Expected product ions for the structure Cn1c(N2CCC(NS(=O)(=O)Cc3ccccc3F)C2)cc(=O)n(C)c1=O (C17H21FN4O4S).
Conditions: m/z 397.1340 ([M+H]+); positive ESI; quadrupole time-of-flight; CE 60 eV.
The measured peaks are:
strong (>30%): 109.046 [C7H6F+] 168.077 [C7H10N3O2+] 194.094
medium (5-30%): 140.059 135.056 206.093 [C10H12N3O2+] 82.029 123.057
